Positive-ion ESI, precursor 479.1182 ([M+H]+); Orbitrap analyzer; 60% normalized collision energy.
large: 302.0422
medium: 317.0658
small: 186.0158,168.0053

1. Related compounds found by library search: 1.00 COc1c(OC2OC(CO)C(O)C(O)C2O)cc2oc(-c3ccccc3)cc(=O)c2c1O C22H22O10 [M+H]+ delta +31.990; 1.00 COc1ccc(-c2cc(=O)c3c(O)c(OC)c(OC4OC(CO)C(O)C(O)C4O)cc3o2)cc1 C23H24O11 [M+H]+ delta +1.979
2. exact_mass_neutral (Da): 478.1111
3. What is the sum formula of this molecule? C22H22O12
4. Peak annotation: 317.0658 C16H13O7+, 302.0422 C15H10O7+
5. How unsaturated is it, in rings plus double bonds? 12
6. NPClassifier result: Shikimates and Phenylpropanoids > Flavonoids > Flavones
7. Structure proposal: COc1c(OC2OC(CO)C(O)C(O)C2O)cc2oc(-c3ccc(O)c(O)c3)cc(=O)c2c1O
8. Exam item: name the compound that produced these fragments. Nepitrin
9. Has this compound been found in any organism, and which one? Salvia rosmarinus, Pentanema britannicum, among others
